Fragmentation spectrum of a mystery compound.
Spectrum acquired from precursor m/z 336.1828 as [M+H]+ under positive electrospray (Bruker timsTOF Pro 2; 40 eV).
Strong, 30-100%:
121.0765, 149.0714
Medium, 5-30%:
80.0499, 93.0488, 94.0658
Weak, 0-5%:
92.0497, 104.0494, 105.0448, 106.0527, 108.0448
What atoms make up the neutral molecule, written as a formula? C19H21N5O. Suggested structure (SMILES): Cn1cc(C(=O)Nc2nc3ccccc3n2CC2CC2)c(C2CC2)n1.
